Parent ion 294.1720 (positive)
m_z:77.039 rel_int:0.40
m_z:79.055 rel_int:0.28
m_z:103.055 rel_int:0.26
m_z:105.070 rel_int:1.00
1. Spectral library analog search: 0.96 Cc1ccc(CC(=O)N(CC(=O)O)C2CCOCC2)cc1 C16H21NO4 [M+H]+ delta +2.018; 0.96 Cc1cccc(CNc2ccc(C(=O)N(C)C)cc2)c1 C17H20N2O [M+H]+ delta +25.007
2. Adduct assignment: [M+H]+
3. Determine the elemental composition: C17H19N5
4. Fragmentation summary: 105.070 C8H9+, 79.055 C6H7+, 77.039 C6H5+
5. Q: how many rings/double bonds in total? 11
6. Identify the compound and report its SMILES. Cc1ccccc1CN1CCN(c2nccnc2C#N)CC1
7. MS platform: Bruker timsTOF Pro 2
8. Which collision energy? 60 eV
9. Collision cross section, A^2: 173.2
